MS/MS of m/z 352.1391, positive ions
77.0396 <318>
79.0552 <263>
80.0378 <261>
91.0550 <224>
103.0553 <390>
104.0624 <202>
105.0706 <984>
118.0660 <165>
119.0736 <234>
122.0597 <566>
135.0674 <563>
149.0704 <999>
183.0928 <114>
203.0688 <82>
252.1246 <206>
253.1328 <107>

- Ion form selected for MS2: [M+H]+
- So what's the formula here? C16H16F3N5O
- Fragment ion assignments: 252.1246 C14H14N5+; 203.0688 C10H10F3O+; 77.0396 C3H6FO+
- Product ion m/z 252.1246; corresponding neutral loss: C2H3F3O
- Proposed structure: Cc1nc2ccc(NCc3cccc(COCC(F)(F)F)c3)nn2n1
- Instrument: Bruker timsTOF Pro 2
- Which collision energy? 60 eV
- Collision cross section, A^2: 174.3
